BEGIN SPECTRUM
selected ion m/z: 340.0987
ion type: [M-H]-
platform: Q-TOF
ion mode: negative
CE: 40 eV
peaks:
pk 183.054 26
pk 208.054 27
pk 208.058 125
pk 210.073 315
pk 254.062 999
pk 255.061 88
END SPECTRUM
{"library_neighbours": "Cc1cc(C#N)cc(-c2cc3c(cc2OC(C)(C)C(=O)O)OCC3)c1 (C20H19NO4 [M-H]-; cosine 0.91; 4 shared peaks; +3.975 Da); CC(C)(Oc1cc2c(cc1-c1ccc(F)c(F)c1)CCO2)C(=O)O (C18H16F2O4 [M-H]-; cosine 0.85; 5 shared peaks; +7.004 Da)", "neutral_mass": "341.1063", "formula": "C19H16FNO4", "precursor_ion": "C19H15FNO4-", "smiles": "C(C)(C)(Oc1cc2c(cc1-c1cc(F)cc(C#N)c1)CCO2)C(=O)O", "name": "2-{[5-(3-cyano-5-fluorophenyl)-2,3-dihydro-1-benzofuran-6-yl]oxy}-2-methylpropanoic acid"}
